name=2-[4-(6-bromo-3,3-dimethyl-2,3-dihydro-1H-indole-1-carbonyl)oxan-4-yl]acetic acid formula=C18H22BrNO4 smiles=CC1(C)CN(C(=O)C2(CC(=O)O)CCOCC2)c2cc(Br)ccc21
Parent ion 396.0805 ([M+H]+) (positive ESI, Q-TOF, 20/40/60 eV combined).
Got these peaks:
strong (>30%): 378.0701 [C18H21BrNO3+] 173.0843 [C11H11NO+] 226.0233 [C10H13BrN+] 252.0023 [C11H11BrNO+]
medium (5-30%): 396.0813 [C18H23BrNO4+] 131.0735 332.0661 [C17H19BrNO+] 145.0900 [C10H11N+] 209.9918 [C9H9BrN+] 320.0651 [C16H19BrNO+] 158.0609 [C10H8NO+]
CCS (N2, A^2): 185.5
